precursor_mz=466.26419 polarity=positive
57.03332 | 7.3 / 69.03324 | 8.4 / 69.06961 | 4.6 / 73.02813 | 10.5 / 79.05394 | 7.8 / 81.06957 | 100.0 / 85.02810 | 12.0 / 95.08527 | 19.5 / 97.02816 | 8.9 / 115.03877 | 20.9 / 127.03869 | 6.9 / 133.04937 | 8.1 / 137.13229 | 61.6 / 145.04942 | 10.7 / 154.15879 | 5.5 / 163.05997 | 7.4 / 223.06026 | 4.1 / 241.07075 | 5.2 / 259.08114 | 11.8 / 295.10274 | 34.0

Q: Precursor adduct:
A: [M+NH4]+
Q: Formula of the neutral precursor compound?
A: C21H36O10
Q: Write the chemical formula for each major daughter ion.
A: 295.10274 C11H19O9+; 137.13229 C10H17+; 81.06957 C6H9+
Q: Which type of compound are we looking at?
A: Fatty acyl glycosides
Q: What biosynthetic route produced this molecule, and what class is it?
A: Terpenoids / Monoterpenoids / Acyclic monoterpenoids
Q: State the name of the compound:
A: (R)-Linalyl beta-vicianoside
Q: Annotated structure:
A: C=CC(C)(CCC=C(C)C)OC1OC(COC2OCC(O)C(O)C2O)C(O)C(O)C1O
Q: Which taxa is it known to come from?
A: Vincetoxicum mongolicum
Q: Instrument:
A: Orbitrap ID-X
Q: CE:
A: merged NCE 15/20/60
